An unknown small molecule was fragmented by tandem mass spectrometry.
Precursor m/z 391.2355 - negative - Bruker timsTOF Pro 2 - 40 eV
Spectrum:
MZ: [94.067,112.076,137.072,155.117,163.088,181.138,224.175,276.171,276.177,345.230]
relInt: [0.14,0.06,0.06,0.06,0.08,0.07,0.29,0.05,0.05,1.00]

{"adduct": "[M+HCOO]-", "formula": "C19H30N4O2", "smiles": "Cc1cc(C)c(C(=O)N2CCN(CCNC(=O)C3CCCC3)CC2)[nH]1"}
